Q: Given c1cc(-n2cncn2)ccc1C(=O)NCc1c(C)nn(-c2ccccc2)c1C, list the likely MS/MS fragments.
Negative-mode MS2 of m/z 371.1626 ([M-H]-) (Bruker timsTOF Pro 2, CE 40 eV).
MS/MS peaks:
68.026(124) "C2H2N3-" / 95.061(50) "C5H7N2-" / 143.048(33) / 144.057(845) "C8H6N3-" / 171.092(83) "C11H11N2-" / 187.063(999) "C9H7N4O-"
CCS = 203.4
